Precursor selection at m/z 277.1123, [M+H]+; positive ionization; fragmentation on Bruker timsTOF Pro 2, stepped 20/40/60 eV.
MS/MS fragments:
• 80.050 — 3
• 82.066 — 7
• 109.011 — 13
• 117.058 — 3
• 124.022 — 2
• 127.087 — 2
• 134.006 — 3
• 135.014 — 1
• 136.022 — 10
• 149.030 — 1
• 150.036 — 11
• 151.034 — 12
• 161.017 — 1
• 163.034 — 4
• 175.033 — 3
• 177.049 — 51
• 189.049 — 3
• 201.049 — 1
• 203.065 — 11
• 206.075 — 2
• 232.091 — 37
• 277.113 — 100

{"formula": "C13H16N4OS", "smiles": "NC(=O)CN1CCN(c2nc3ccccc3s2)CC1"}
